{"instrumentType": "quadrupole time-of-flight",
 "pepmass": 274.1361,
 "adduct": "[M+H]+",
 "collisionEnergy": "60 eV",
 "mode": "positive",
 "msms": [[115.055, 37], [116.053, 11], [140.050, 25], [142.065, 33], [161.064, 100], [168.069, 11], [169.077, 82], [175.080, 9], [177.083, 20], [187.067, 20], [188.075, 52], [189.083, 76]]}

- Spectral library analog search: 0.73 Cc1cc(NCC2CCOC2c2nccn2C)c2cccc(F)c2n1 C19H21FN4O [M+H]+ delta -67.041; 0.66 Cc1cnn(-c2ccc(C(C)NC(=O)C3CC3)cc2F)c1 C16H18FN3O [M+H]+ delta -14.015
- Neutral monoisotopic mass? 273.1277
- Formula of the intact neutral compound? C15H16FN3O
- Molecular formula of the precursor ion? C15H17FN3O+
- Which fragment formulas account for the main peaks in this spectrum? 189.083 C11H10FN2+; 188.075 C11H9FN2+; 177.083 C10H10FN2+; 161.064 C10H8FN+; 142.065 C10H8N+
- Give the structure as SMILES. Cc1cc(N2CC(=O)NC(C)C2)c2cccc(F)c2n1
- Title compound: 4-(8-fluoro-2-methylquinolin-4-yl)-6-methylpiperazin-2-one
